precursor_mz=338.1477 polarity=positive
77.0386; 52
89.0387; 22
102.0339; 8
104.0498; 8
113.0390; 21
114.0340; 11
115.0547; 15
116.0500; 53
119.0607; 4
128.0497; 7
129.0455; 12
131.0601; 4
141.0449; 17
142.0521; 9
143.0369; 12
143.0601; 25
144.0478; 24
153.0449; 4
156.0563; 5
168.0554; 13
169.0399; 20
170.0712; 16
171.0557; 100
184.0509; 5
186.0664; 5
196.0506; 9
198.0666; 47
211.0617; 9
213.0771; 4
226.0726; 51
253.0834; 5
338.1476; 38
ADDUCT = [M+H]+
FORMULA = C15H15N9O
FRAGMENTS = 226.0726 C11H8N5O+; 211.0617 C11H7N4O+; 77.0386 C6H5+
RDBE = 13
SMILES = CCCn1nnnc1Cn1nnc2c(cnn2-c2ccccc2)c1=O
INSTRUMENT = Bruker timsTOF Pro 2
COLLISION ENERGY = stepped 20/40/60 eV
CCS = 181.1
